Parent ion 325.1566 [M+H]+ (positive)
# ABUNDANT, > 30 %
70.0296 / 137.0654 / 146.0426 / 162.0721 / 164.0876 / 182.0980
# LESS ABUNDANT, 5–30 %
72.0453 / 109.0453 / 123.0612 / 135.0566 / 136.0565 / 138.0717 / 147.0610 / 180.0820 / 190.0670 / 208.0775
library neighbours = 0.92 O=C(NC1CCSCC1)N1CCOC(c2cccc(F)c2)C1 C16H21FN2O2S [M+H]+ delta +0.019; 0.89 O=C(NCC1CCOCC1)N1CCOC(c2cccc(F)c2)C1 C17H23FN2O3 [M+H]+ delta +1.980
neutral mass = 324.1485
formula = C16H21FN2O4
diagnostic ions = 109.0453 = fluorobenzyl
smiles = COC1COCC1NC(=O)N1CCOC(c2ccc(F)cc2)C1
instrument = Bruker timsTOF Pro 2
collision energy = 40 eV
ccs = 176.7
